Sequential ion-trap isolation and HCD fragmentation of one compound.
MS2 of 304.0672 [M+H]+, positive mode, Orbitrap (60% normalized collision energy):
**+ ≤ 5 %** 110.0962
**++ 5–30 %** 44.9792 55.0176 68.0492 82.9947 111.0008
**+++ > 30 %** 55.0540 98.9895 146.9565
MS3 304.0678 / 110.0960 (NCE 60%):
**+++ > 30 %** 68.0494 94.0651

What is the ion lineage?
C12H18NO4S2+, minus C5H6O4S2 gives C7H12N+
Formula	C12H17NO4S2
Smiles	CC(C)C1(C(=O)O)CCN(S(=O)(=O)c2cccs2)C1
Name	3-(propan-2-yl)-1-(thiophene-2-sulfonyl)pyrrolidine-3-carboxylic acid
